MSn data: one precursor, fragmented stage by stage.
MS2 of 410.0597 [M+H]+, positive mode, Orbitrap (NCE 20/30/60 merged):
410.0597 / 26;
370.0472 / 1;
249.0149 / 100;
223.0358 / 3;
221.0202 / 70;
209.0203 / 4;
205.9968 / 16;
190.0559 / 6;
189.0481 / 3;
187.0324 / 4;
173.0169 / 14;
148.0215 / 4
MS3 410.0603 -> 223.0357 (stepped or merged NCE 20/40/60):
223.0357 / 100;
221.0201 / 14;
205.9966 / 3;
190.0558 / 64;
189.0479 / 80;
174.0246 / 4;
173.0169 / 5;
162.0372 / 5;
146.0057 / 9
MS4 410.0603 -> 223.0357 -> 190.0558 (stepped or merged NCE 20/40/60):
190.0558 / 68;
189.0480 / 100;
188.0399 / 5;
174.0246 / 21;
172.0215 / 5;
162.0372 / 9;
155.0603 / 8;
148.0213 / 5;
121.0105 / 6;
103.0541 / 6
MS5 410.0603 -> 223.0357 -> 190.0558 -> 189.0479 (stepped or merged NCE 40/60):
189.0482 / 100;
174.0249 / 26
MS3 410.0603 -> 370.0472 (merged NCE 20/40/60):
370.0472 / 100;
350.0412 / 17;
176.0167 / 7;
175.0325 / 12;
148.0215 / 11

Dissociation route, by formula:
C18H15F3N3OS2+ -(C8H4F3NO)-> C10H11N2S2+ -(HS)-> C10H10N2S+ -(H)-> C10H9N2S+
C18H15F3N3OS2+ -(F2H2)-> C18H13FN3OS2+
1. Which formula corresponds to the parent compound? C18H14F3N3OS2
2. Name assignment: 2-(6,7-dihydro-5H-cyclopenta[4,5]thieno[2,3-d]pyrimidin-4-ylsulfanyl)-N-[3-(trifluoromethyl)phenyl]acetamide
3. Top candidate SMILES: O=C(CSc1ncnc2sc3c(c12)CCC3)Nc1cccc(C(F)(F)F)c1
